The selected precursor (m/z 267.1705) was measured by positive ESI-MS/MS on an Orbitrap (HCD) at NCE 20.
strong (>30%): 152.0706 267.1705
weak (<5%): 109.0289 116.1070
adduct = [M+H]+
formula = C14H22N2O3
groups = amide, tertiary amine, morpholine, furan
smiles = Cc1occc1C(=O)NCCN1CCOC(C)(C)C1
